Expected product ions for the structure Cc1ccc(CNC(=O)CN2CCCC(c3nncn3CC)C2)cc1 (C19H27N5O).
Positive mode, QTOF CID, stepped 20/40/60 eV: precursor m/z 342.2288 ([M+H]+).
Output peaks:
{"Mz": [96.0562, 96.0814, 105.0706, 122.0722, 124.0876, 150.1035, 193.1459, 342.2300],
 "RelativeIntensity": [8, 7, 17, 5, 36, 39, 67, 100]}
